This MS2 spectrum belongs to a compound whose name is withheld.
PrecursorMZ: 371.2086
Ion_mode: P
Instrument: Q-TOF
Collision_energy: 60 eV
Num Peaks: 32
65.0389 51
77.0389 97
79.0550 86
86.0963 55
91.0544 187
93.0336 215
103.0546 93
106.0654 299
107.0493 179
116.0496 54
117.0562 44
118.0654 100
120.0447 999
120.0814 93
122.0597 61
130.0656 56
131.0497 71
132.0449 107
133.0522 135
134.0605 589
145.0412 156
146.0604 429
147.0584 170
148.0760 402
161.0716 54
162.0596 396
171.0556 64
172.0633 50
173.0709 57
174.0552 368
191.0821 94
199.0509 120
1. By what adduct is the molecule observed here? [M+H]+
2. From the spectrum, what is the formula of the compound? C20H26N4O3
3. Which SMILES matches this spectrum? CCC(CC)NC(=O)C1CN(Cc2noc(C3CC3)n2)c2ccccc2O1
4. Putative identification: 4-[(5-cyclopropyl-1,2,4-oxadiazol-3-yl)methyl]-N-(pentan-3-yl)-3,4-dihydro-2H-1,4-benzoxazine-2-carboxamide
